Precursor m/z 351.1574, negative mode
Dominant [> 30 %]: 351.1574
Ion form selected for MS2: [M-H]-. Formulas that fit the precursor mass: C18H20N6O2 (-0.3 ppm), C15H26F6S (-3.6 ppm), C16H33O2PS2 (-3.6 ppm), C16H25N4O3P (-5.0 ppm); 29 CHNOPSFCl formulas within 5 ppm. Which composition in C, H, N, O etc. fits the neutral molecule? C18H20N6O2. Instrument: Orbitrap ID-X. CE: 20% (normalized).
